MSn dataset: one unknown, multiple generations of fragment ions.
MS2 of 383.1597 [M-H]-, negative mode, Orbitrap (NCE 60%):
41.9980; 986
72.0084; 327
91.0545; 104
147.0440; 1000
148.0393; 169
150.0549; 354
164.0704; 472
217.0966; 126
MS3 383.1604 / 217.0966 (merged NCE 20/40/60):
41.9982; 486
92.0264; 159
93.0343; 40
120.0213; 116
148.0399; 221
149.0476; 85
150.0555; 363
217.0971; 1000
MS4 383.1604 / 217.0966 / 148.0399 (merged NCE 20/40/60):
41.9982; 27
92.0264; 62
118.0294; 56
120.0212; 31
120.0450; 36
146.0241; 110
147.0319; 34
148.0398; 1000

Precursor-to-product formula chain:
C21H23N2O5-, minus C9H10O3 gives C12H13N2O2-, minus C4H7N gives C8H6NO2-
{"formula": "C21H24N2O5", "smiles": "COc1ccc(C(=O)NCCCC(=O)NC(Cc2ccccc2)C(=O)O)cc1"}
